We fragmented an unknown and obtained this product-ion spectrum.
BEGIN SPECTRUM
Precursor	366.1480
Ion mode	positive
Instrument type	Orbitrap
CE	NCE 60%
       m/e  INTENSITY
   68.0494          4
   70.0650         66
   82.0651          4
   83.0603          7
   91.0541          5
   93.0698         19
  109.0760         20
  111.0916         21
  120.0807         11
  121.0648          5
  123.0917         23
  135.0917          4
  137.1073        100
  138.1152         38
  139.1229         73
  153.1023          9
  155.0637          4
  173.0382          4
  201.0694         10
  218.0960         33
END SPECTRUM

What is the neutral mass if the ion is [M+H]+? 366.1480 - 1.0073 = 365.1407 Da.
Of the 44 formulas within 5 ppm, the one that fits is C17H23N3O4S (-0.6 ppm, RDBE 8).
Peak-by-peak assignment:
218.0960 C8H16N3O2S+, loss of C9H8O2
139.1229 C8H15N2+, loss of C9H9NO4S
138.1152 C8H14N2+, loss of C9H10NO4S
137.1073 C8H13N2+, loss of C9H11NO4S
123.0917 C7H11N2+, loss of C10H13NO4S
111.0916 C6H11N2+, loss of C11H13NO4S
109.0760 C6H9N2+, loss of C11H15NO4S
With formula C17H23N3O4S, the structure that explains the spectrum is CCc1nn(C)c(CC)c1S(=O)(=O)NC(C(=O)O)c1cccc(C)c1.
